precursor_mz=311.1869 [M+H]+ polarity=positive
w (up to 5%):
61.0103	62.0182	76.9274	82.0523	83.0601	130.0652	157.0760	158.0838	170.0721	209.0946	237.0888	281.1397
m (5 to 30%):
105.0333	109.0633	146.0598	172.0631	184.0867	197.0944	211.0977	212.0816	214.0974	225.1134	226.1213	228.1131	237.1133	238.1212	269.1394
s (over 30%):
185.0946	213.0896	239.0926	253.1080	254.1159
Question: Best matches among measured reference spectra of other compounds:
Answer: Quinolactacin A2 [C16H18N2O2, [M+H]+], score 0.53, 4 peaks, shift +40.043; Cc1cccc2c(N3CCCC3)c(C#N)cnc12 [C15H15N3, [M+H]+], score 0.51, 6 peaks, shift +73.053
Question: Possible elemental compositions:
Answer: C10H24ClFN8 (-0.1 ppm), C18H22N4O (+0.8 ppm), C18H30S2 (+2.4 ppm), C10H26N6O3S (+2.9 ppm); 9 CHNOPSFCl formulas within 5 ppm
Question: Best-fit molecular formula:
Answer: C18H22N4O
Question: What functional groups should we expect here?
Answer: methoxy; benzene ring; pyrazole; pyrimidine
Question: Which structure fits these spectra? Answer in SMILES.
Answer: COc1ccccc1-c1c(C)nn2c(NC(C)C)cc(C)nc12
Question: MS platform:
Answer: Orbitrap ID-X
Question: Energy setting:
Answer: 60% (normalized)
